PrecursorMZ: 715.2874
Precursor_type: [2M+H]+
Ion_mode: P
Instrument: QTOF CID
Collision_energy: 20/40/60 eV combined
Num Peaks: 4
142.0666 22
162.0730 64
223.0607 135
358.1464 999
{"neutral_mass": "357.1388", "formula": "C17H21F2NO5", "smiles": "CCOc1cc(C(=O)N2CCCC(F)(F)CC2)ccc1OCC(=O)O"}
